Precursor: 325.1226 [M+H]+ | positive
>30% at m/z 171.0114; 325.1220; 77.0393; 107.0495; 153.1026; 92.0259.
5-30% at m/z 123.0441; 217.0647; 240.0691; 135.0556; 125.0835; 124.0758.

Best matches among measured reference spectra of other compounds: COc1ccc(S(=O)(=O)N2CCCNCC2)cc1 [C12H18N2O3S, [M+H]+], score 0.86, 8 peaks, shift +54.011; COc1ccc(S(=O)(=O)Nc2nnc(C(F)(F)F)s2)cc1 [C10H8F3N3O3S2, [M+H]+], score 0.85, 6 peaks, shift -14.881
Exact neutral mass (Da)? 324.1144
MolecularFormula: C15H20N2O4S
Annotated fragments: 171.0114 C7H7O3S+, 107.0495 C7H7O+, 77.0393 C6H5+
Structure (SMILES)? C=CCN1CCC(N(C)S(=O)(=O)c2ccc(OC)cc2)C1=O
Instrument: Bruker timsTOF Pro 2
Collision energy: 20/40/60 eV combined
